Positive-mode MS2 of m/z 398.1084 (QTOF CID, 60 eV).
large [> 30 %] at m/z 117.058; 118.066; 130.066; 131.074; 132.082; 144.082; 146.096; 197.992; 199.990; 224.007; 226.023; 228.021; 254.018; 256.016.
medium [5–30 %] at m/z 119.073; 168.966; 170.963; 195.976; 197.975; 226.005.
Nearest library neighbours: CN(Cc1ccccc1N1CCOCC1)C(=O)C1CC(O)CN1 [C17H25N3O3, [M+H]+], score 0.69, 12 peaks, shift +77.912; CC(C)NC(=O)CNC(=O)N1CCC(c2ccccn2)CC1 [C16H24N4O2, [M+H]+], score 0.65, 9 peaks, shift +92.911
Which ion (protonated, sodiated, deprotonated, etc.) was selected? [M+H]+
Based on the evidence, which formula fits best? C17H24BrN3O3
Write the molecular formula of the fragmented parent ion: C17H25BrN3O3+
Best-matching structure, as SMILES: COC1(C)CC1NC(=O)NCc1ccc(Br)cc1N1CCOCC1
Proper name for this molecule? rac-1-{[4-bromo-2-(morpholin-4-yl)phenyl]methyl}-3-[(1R,2S)-2-methoxy-2-methylcyclopropyl]urea
